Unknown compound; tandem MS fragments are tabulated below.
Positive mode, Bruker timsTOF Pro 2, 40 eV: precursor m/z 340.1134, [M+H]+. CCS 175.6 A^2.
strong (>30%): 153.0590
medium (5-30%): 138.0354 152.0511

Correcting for [M+H]+, the parent compound comes out at 340.1134 - 1.0073 = 339.1061 Da.
Taking C15H18FN3O3S from the 74 candidates at 10 ppm (+2.5 ppm error, RDBE 8).
Observed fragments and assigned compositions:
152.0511 C8H7FNO+, loss of C7H12N2O2S
138.0354 C7H5FNO+, loss of C8H14N2O2S
Portions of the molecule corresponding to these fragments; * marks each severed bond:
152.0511 *N1CCOc2cccc(F)c21
Formula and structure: C15H18FN3O3S; CCC(C)n1cnc(S(=O)(=O)N2CCOc3cccc(F)c32)c1
